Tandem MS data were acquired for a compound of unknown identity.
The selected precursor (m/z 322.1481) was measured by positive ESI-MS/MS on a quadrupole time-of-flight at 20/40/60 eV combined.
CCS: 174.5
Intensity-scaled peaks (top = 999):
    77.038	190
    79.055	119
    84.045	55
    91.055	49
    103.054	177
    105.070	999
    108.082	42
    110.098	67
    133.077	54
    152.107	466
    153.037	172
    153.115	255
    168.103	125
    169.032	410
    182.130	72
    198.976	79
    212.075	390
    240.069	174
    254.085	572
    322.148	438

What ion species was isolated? [M+H-H2O]+
Monoisotopic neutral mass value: 339.1504
Assign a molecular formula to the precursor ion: C17H24NO3S+
What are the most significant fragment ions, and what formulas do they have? 254.085 C12H16NO3S+; 212.075 C10H14NO2S+; 169.032 C8H9O2S+; 153.115 C9H15NO+; 152.107 C9H14NO+; 105.070 C8H9+; 103.054 C8H7+; 77.038 C6H5+
Which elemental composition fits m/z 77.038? C6H5+
What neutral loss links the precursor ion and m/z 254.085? C5H8
Any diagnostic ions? 77.038 = phenyl
Formula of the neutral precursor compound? C17H25NO4S
Number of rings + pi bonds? 6
List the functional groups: alcohol; sulfonamide; benzene ring; morpholine
In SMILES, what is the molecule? Cc1ccc(S(=O)(=O)N2CCOCC2C2CCCC2O)cc1C
